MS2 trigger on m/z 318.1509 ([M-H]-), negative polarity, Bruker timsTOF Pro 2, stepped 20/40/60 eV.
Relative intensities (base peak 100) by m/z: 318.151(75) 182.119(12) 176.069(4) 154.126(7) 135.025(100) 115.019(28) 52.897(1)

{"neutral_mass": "319.1584", "precursor_ion": "C18H21FNO3-", "formula": "C18H22FNO3", "groups": "amide; alcohol; benzene ring; furan; aryl fluoride", "smiles": "O=C(NCC1(CCO)CCCCC1)c1cc2cc(F)ccc2o1"}
